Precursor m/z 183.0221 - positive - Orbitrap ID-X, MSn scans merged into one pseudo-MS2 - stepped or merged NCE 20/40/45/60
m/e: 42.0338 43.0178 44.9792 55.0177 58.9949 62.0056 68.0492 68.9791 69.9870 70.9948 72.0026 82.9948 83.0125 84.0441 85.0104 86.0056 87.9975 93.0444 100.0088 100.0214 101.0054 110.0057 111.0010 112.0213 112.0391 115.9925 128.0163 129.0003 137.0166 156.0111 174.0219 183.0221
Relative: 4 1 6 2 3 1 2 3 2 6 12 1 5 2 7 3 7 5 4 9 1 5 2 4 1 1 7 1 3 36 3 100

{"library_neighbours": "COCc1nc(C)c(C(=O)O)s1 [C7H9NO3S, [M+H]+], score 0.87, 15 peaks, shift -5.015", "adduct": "[M+H]+", "formula": "C7H6N2O2S", "precursor_ion": "C7H7N2O2S+", "neutral_losses": "CH2O2 (formic acid (or H2O + CO)) to 137.0166", "groups": "carboxylic acid; imidazole; thiazole", "smiles": "Cc1c(C(=O)O)sc2cncn12"}
